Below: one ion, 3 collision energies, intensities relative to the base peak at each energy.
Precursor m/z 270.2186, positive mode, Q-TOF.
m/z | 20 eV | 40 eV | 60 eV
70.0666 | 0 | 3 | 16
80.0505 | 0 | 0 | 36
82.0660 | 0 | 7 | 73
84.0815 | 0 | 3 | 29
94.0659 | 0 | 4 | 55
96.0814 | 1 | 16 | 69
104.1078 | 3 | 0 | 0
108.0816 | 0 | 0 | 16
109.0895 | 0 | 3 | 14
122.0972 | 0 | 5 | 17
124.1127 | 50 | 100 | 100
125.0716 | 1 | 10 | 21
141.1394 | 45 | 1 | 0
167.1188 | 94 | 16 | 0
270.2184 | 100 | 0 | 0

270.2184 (C14H28N3O2+) is most intense at low collision energy but is overtaken by 124.1127 (C8H14N+) at high collision energy.
adduct: [M+H]+
formula: C14H27N3O2
smiles: C=CCN1CCC(NC(=O)NC(CO)C(C)C)CC1
name: 3-[(2S)-1-hydroxy-3-methylbutan-2-yl]-1-[1-(prop-2-en-1-yl)piperidin-4-yl]urea
